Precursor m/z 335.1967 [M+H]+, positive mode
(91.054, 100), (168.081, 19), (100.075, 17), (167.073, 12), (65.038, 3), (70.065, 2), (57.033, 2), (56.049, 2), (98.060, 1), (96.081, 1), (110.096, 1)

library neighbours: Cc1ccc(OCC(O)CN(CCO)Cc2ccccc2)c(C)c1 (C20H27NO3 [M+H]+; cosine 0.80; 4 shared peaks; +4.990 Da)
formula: C18H26N2O4
groups: alcohol, tertiary amine, carbamate, benzene ring, piperidine, morpholine
smiles: O1CCN(CC2(O)CCCN(C(=O)OCc3ccccc3)C2)CC1
instrument: Orbitrap ID-X
collision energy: 60% (normalized)
